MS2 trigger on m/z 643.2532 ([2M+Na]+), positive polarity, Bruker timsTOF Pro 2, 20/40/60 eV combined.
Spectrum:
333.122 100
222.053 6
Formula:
C18H18N2O3
Can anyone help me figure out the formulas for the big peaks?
333.122 C18H18N2NaO3+, 222.053 C12H9NNaO2+
Which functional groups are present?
carboxylic acid, amide, benzene ring, pyridine
What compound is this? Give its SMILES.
O=C(NC1CCCC1C(=O)O)c1cccc(-c2ccccc2)n1
